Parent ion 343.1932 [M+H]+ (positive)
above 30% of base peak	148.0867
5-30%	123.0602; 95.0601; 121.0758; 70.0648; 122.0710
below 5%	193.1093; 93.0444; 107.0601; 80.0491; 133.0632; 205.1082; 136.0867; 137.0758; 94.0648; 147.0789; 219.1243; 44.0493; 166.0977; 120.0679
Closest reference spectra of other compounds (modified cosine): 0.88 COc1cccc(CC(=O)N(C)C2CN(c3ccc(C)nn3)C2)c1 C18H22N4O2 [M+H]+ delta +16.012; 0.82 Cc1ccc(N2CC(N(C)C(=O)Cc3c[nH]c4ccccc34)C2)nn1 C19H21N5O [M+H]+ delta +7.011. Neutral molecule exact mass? 342.1856. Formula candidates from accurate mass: C11H25ClF2N8 (+0.1 ppm), C19H23FN4O (+1.0 ppm), C12H31N4O3PS (+1.4 ppm), C18H30O4S (-1.6 ppm), C14H23F5N4 (+4.8 ppm); 21 CHNOPSFCl formulas within 5 ppm. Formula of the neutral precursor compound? C19H23FN4O. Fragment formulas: 148.0867 C8H10N3+, 123.0602 C8H8F+, 121.0758 C7H9N2+, 95.0601 C5H7N2+, 70.0648 C4H8N+. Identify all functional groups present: amide, benzene ring, aryl fluoride. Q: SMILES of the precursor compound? Cc1ccc(N2CC(N(C)C(=O)CCc3ccc(F)c(C)c3)C2)nn1. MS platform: Orbitrap ID-X. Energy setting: NCE 60.
